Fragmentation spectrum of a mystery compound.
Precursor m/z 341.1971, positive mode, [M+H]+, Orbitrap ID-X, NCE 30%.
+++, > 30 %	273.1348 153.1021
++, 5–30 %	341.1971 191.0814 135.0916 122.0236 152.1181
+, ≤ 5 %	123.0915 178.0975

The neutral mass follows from [M+H]+ as 341.1971 - 1.0073 = 340.1898 Da.
Within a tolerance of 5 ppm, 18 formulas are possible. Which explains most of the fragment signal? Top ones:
C19H24N4O2 -0.3 ppm, 100%
C10H26FN8O2P -0.6 ppm, 83%
C11H26ClFN8O -1.1 ppm, 68%
C12H24N10S -2.3 ppm, 69%
C19H24N4O2 (-0.3 ppm, RDBE 10) gives the best fit to the product ions.
Explained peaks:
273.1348 C14H17N4O2+, loss of C5H8
191.0814 C10H11N2O2+, loss of C9H14N2
152.1181 C8H14N3+, loss of C11H11NO2
135.0916 C8H11N2+, loss of C11H14N2O2
122.0236 C6H4NO2+, loss of C13H21N3
Hence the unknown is Cc1cnn(CC2CN(C(=O)c3ccc(OC4CCCC4)nc3)C2)c1, corresponding to C19H24N4O2.
